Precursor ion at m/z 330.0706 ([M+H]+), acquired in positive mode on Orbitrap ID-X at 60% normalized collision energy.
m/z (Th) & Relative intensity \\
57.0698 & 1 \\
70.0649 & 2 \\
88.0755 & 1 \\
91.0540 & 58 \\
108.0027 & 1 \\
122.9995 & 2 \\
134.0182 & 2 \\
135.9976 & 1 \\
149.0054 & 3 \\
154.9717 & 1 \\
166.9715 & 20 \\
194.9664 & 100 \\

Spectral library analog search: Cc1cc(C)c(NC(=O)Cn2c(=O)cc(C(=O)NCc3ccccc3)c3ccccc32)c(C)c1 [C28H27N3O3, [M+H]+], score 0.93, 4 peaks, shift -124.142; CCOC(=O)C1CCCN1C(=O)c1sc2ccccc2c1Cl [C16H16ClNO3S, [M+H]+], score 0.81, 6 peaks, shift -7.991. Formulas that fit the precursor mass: C10H11F4N3O5 (-0.5 ppm), C14H6F3N7 (-1.1 ppm), C18H16ClNOS (-2.4 ppm), C11H12F5N3OS (+3.6 ppm), C10H14ClF6NO2 (+4.9 ppm); 42 CHNOPSFCl formulas within 5 ppm. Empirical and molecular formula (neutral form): C18H16ClNOS. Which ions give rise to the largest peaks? 194.9664 C9H4ClOS+; 166.9715 C8H4ClS+; 91.0540 C7H7+. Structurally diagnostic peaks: 91.0540 = benzyl/tropylium. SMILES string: O=C(NCCCc1ccccc1)c1sc2ccccc2c1Cl.
